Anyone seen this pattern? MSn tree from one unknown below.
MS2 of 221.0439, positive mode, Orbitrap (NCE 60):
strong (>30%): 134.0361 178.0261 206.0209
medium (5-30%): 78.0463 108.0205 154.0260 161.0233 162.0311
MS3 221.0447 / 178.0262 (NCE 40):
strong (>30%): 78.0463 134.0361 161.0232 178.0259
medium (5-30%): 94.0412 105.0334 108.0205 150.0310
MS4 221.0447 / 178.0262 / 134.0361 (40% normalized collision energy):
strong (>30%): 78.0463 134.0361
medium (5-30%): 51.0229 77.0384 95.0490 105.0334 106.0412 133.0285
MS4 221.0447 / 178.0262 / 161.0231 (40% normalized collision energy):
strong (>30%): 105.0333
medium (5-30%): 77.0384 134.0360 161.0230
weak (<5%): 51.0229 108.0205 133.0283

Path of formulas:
C11H9O5+, minus C2H3O gives C9H6O4+, minus CO2 gives C8H6O2+
C11H9O5+, minus C2H3O gives C9H6O4+, minus HO gives C9H5O3+
Note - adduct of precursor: [M+H]+
From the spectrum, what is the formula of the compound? C11H8O5
Report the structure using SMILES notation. c12cccc(OC)c1c(=O)cc(C(=O)O)o2
Exam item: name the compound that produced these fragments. 5-METHOXY-4-OXO-4H-CHROMENE-2-CARBOXYLIC ACID
